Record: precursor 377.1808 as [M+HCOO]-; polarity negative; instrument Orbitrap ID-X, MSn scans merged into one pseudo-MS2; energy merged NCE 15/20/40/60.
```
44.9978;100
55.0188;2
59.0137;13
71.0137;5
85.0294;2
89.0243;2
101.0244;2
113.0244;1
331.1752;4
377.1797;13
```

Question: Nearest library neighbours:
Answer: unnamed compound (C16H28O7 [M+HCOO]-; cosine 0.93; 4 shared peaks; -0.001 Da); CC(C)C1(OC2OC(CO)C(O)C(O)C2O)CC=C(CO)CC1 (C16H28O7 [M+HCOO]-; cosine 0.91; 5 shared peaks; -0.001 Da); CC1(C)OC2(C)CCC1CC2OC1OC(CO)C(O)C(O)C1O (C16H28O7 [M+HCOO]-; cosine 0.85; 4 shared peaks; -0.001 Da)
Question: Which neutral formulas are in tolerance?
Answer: C17H27ClF2N2 (-1.5 ppm), C10H21FN10O2 (-2.1 ppm), C16H28O7 (-2.7 ppm), C12H24F4N4O2 (-2.8 ppm); 16 CHNOPSFCl formulas within 5 ppm
Question: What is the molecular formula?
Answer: C16H28O7
Question: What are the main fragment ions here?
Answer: 331.1752 C16H27O7-; 71.0137 C3H3O2-; 59.0137 C2H3O2-; 44.9978 CHO2-
Question: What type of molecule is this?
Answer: Fatty acyl glycosides
Question: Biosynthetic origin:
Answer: Terpenoids > Monoterpenoids
Question: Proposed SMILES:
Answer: C=CC(C)(O)CCC=C(C)COC1OC(CO)C(O)C(O)C1O
Question: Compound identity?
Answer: Betulalbuside A
Question: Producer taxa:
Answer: Viburnum orientale, Centella erecta and others
